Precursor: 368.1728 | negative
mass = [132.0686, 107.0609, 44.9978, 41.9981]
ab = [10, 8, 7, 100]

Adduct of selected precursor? [M-H]-
Formula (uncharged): C19H23N5O3
DBE: 11
Give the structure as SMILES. Cn1c(C2C(C3CC3)CCN2C(=O)c2cnc3c(c2)CCOC3)n[nH]c1=O
MS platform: Orbitrap ID-X
Which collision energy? NCE 60%
